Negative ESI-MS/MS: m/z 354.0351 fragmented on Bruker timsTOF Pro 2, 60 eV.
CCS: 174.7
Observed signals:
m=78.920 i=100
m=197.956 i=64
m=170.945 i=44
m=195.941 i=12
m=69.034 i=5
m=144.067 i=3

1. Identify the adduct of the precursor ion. [M-H]-
2. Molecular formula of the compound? C15H18BrNO4
3. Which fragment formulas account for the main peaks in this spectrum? 197.956 C7H5BrNO-; 195.941 C7H3BrNO-; 170.945 C6H4BrO-; 78.920 Br-; 69.034 C4H5O-
4. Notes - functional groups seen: amide, alcohol, benzene ring, aryl bromide
5. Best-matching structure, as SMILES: O=C(NC1CCOc2c(Br)cccc21)C1(O)CCOCC1
